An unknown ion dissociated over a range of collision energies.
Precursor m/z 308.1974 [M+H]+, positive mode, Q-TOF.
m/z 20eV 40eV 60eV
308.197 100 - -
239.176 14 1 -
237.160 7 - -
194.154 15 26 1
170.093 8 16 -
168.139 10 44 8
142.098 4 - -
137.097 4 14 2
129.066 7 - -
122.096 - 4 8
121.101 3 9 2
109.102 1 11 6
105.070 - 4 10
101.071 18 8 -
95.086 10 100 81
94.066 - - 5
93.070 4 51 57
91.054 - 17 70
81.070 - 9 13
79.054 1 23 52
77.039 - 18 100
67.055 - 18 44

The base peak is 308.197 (C16H26N3O3+) when the collision energy is low and 77.039 (C6H5+) when it is high.
Fragments: 194.154 C12H20NO+, 170.093 C7H12N3O2+, 168.139 C10H18NO+, 137.097 C9H13O+, 109.102 C8H13+, 101.071 C4H9N2O+, 95.086 C7H11+, 93.070 C7H9+
Formula: C16H25N3O3
Smiles: Cc1noc(COC2CN(C3CCCC34CCOCC4)C2)n1
Name: 3-methyl-5-{[(1-{8-oxaspiro[4.5]decan-1-yl}azetidin-3-yl)oxy]methyl}-1,2,4-oxadiazole
